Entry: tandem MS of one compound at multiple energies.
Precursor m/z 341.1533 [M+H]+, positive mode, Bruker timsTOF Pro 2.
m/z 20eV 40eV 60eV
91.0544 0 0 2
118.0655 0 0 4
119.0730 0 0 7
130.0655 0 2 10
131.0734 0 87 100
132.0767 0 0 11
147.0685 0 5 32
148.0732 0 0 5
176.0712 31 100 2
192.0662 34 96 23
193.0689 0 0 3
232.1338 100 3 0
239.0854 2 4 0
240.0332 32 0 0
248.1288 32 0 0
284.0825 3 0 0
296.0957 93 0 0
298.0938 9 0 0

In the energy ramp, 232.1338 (C14H18NO2+) starts as the base peak and 131.0734 (C9H9N+) ends as it.
FRAGMENTS	296.0957 C14H18NO4S+; 240.0332 C10H10NO4S+; 232.1338 C14H18NO2+; 176.0712 C10H10NO2+; 147.0685 C9H9NO+; 131.0734 C9H9N+
FORMULA	C16H24N2O4S
SMILES	CN(C)S(=O)(=O)c1ccc2c(c1)CCN2CC(=O)OC(C)(C)C
